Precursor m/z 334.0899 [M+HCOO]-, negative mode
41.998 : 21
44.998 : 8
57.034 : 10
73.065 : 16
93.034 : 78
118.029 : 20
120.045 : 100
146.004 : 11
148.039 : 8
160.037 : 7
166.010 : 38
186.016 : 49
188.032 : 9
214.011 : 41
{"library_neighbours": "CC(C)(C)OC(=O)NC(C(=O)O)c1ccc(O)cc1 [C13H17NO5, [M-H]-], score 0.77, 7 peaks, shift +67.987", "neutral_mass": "289.0926", "formula": "C13H14F3NO3", "fragments": "166.010 C8H2F2NO-; 146.004 C8HFNO-; 120.045 C7H6NO-; 118.029 C7H4NO-; 73.065 C4H9O-; 57.034 C3H5O-; 44.998 CHO2-; 41.998 CNO-", "diagnostic_ions": "41.998 = cyanate", "groups": "aldehyde, carbamate, benzene ring, trifluoromethyl", "smiles": "CC(C)(C)OC(=O)Nc1cc(C=O)cc(C(F)(F)F)c1", "instrument": "Orbitrap ID-X", "collision_energy": "NCE 60"}
